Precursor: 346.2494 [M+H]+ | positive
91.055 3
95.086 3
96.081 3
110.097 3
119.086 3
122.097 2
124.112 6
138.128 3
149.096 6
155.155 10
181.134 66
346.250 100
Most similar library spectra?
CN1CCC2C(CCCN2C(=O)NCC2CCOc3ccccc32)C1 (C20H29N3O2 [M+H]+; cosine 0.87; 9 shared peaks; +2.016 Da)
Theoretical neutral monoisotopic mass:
345.2416
MolecularFormula:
C20H31N3O2
Can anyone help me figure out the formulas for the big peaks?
181.134 C10H17N2O+; 155.155 C9H19N2+; 149.096 C10H13O+
IHD?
7
Output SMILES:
O(C)c1ccc(C)cc1CCNC(=O)N1CCC2(CCCN(C)C2)C1
Which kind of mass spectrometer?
Bruker timsTOF Pro 2
CE:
20/40/60 eV combined
CCS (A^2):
178.1
